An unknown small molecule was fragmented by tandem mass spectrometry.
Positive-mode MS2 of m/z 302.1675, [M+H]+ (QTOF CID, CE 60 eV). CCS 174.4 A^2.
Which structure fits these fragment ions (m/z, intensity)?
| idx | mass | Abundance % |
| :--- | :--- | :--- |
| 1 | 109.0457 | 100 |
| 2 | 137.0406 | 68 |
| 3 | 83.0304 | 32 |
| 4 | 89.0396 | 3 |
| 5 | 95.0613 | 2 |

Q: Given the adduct [M+H]+, what is the neutral mass? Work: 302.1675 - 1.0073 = 301.1602 Da.
Accurate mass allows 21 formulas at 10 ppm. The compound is C17H20FN3O (+3.9 ppm, 9 rings plus double bonds).
Breaking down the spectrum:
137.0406 C8H6FO+, loss of C9H15N3
109.0457 C7H6F+, loss of C10H15N3O; fluorobenzyl
Structure: Cc1ccc(F)c(C(=O)N2CCC(c3cnn(C)c3)CC2)c1 (C17H20FN3O).
